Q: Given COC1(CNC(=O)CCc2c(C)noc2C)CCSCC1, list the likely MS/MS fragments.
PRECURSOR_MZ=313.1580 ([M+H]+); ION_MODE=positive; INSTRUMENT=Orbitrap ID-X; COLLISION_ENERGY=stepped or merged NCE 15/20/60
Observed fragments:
mass;int;Annotation
281.132;100.0;C14H21N2O2S+
113.041;39.9;C6H9S+
130.068;27.7;C6H12NS+
79.054;26.7;C6H7+
110.060;13.9;C6H8NO+
68.049;9.5;C4H6N+
85.010;8.2;C4H5S+
67.054;3.2;C5H7+
102.037;3.1;C4H8NS+
95.049;2.3;C6H7O+
